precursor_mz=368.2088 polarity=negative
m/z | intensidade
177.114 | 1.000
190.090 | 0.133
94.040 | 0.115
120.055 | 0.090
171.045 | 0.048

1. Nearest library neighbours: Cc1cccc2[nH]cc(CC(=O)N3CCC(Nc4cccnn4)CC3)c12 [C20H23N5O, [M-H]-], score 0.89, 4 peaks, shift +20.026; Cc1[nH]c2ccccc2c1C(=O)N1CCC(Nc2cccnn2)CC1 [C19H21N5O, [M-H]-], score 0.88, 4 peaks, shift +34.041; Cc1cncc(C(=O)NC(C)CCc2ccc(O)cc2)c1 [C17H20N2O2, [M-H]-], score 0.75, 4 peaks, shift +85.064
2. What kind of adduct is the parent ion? [M-H]-
3. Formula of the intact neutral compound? C20H27N5O2
4. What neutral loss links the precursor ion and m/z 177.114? C11H13NO2
5. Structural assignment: CC(CCc1ccc(O)cc1)NC(=O)N1CCC(Nc2cccnn2)CC1
6. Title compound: N-[4-(4-hydroxyphenyl)butan-2-yl]-4-[(pyridazin-3-yl)amino]piperidine-1-carboxamide
7. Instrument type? Bruker timsTOF Pro 2
8. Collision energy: 40 eV
9. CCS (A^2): 200.0
